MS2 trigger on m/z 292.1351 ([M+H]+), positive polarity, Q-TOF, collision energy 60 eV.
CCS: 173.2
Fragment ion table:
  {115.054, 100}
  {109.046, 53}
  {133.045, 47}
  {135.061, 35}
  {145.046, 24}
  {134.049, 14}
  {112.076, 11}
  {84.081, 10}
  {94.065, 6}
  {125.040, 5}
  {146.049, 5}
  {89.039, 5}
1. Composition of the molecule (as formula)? C16H18FNO3
2. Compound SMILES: c1(C=CCC(=O)N2CCC(C(=O)O)CC2)cccc(F)c1
